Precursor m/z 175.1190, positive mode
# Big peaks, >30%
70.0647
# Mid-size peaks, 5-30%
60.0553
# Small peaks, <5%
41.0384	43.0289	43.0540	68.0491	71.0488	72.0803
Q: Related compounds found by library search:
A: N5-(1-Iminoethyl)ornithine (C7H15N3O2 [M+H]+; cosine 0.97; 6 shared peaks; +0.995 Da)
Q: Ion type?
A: [M+H]+
Q: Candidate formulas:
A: C6H14N4O2 (+0.3 ppm)
Q: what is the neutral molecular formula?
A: C6H14N4O2
Q: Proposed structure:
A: NC(N)=NCCCC(N)C(=O)O
Q: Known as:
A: Arginine
Q: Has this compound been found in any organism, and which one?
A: Caenorhabditis elegans, Streptomyces clavuligerus, Pinus ponderosa, among others
Q: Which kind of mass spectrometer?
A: Orbitrap ID-X
Q: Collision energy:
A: 60% (normalized)
